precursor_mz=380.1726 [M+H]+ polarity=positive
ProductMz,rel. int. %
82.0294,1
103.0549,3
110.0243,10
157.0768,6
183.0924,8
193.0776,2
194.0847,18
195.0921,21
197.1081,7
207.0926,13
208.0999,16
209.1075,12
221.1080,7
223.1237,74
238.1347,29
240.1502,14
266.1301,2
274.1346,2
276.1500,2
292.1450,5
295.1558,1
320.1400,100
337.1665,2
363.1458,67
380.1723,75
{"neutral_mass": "379.1644", "formula": "C20H21N5O3", "precursor_ion": "C20H22N5O3+", "fragments": "363.1458 C20H19N4O3+; 320.1400 C19H18N3O2+; 223.1237 C15H15N2+", "groups": "amide; imide; urea; benzene ring; piperidine; pyrimidine", "smiles": "O=C1CC(C(=O)N2CCC(c3nccc(-c4ccccc4)n3)CC2)NC(=O)N1", "instrument": "Bruker timsTOF Pro 2", "collision_energy": "20/40/60 eV combined", "ccs": "189.4"}
